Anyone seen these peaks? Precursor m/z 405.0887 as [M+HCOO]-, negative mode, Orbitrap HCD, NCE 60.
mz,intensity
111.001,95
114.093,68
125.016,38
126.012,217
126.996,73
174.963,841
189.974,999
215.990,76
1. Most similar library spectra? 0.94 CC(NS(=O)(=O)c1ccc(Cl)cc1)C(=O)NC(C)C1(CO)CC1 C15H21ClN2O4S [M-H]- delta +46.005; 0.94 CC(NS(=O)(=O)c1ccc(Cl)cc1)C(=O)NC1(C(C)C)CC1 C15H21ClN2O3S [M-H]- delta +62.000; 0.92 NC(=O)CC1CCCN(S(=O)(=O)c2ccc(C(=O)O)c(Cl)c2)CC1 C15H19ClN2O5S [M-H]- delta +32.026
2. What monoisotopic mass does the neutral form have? 360.0911
3. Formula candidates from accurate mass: C18H18Cl2N4 (-1.0 ppm), C15H21ClN2O4S (-1.6 ppm), C12H24O8S2 (-2.1 ppm), C11H14ClF5N6 (+4.5 ppm); 61 CHNOPSFCl formulas within 5 ppm
4. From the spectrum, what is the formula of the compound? C15H21ClN2O4S
5. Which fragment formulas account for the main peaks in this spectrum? 215.990 C8H7ClNO2S-; 189.974 C6H5ClNO2S-; 174.963 C6H4ClO2S-; 114.093 C6H12NO-; 111.001 C6H4Cl-
6. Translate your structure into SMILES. O=C(NCC1(O)CCCC1)C(C)NS(=O)(=O)c1ccc(Cl)cc1
